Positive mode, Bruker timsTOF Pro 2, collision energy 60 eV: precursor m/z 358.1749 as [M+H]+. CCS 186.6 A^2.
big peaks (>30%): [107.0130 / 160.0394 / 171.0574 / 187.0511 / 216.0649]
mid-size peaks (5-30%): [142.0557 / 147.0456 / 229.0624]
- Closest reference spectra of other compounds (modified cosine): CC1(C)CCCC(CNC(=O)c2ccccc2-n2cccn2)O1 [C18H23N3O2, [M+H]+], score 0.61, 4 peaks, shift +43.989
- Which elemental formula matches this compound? C19H23N3O4
- What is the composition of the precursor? C19H24N3O4+
- Main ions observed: 229.0624 C12H9N2O3+; 187.0511 C10H7N2O2+; 107.0130 C6H3O2+
- Detected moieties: amide; benzene ring; morpholine; pyrazole
- Enter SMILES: CC1CN(C(=O)c2cn(C)nc2-c2ccc3c(c2)OCCCO3)CCO1
